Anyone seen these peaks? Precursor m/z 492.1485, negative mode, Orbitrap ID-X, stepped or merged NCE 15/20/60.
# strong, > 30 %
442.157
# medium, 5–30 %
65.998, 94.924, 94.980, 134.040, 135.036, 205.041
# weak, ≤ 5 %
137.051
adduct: [M+Cl]-
neutral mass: 457.1802
formula: C27H24FN3O3
fragments: 442.157 C26H21FN3O3-
smiles: COc1cc(=O)n(-c2ccc(F)cc2)nc1C(=O)NCCC(c1ccccc1)c1ccccc1
